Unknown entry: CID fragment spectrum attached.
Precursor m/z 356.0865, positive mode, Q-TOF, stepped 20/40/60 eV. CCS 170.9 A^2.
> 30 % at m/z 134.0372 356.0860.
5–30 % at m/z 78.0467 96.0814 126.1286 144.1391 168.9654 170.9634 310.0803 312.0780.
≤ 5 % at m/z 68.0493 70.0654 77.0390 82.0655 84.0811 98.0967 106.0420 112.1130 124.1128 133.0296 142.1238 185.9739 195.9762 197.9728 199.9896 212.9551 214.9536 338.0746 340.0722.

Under [M+H]+, neutral M equals 356.0865 - 1.0073 = 355.0792 Da.
Elemental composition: C16H22BrNO3, +2.6 ppm, RDBE 6.
With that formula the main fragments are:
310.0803 C15H21BrNO+, loss of formic acid (or H2O + CO) (CH2O2)
144.1391 C8H18NO+, loss of C8H5BrO2
134.0372 C8H6O2+, loss of C8H17BrNO
126.1286 C8H16N+, loss of C8H7BrO3
78.0467 C6H6+, loss of C10H17BrNO3
Annotation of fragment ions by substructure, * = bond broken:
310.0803 *C(c1ccccc1Br)N1CCC(CO)(CCC)C1
144.1391 *N1CCC(CO)(CCC)C1
134.0372 *c1ccccc1C(*)C(=O)O
126.1286 *CC1(CCC)CCN(*)C1
Answer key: 2-(2-bromophenyl)-2-[3-(hydroxymethyl)-3-propylpyrrolidin-1-yl]acetic acid (C16H22BrNO3); SMILES CCCC1(CO)CCN(C(C(=O)O)c2ccccc2Br)C1
